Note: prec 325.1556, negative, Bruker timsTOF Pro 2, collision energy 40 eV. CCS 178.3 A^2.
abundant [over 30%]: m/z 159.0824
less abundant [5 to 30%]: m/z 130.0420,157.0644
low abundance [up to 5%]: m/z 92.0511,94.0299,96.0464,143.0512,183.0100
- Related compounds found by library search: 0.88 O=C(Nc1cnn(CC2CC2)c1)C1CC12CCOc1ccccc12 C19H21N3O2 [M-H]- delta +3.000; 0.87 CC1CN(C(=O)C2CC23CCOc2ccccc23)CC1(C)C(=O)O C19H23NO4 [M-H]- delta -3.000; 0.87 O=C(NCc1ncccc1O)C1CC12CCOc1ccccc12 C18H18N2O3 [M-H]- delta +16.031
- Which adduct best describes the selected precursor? [M-H]-
- Which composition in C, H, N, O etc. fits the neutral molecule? C19H22N2O3
- Candidate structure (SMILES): Cc1noc(C)c1CCNC(=O)C1CC12CCOc1ccccc12
